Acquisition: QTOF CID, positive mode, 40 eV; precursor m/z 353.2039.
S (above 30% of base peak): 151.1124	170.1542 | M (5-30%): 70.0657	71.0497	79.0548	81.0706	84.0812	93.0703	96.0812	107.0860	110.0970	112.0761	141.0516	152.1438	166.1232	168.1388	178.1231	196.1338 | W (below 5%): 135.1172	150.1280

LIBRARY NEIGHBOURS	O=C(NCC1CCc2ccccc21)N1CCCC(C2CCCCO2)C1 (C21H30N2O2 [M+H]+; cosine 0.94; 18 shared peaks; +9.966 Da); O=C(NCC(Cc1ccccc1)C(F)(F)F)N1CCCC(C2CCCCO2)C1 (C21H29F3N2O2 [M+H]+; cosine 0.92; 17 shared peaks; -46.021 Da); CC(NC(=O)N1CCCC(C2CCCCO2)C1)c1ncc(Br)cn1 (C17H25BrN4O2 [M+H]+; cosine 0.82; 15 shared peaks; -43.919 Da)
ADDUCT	[M+H]+
FORMULA	C19H26F2N2O2
FRAGMENTS	196.1338 C11H18NO2+; 170.1542 C10H20NO+; 168.1388 C10H18NO+
GROUPS	urea, benzene ring, piperidine, aryl fluoride
SMILES	O=C(NCCc1cc(F)ccc1F)N1CCCC(C2CCCCO2)C1
